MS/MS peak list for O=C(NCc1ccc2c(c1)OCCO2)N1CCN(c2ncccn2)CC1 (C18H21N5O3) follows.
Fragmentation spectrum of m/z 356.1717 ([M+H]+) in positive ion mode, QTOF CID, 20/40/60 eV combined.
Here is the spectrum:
77.039 : 6
93.070 : 2
105.034 : 3
121.065 : 4
122.072 : 10
123.045 : 8
149.060 : 100
165.114 : 7
251.086 : 3
